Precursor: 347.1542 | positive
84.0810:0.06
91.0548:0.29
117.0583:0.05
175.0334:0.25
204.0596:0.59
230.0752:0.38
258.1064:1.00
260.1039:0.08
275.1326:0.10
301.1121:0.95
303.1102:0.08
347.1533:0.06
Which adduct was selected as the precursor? [M+H]+
Which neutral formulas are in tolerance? C9H24ClFN8OS (+0.8 ppm), C17H22N4O2S (+1.7 ppm), C16H27ClN2O2S (-3.6 ppm), C11H24F2N4O4S (-4.9 ppm), C10H22F3N6O2P (-7.1 ppm); 70 CHNOPSFCl formulas within 10 ppm
MolecularFormula: C17H22N4O2S
Annotate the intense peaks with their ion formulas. 301.1121 C15H17N4OS+, 258.1064 C14H16N3S+, 230.0752 C12H12N3S+, 204.0596 C10H10N3S+, 91.0548 C7H7+
Connectivity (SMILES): CCOC(=O)NC1CCCN(c2nnc(Cc3ccccc3)s2)C1
MS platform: Bruker timsTOF Pro 2
Which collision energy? 40 eV
Collision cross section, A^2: 182.0
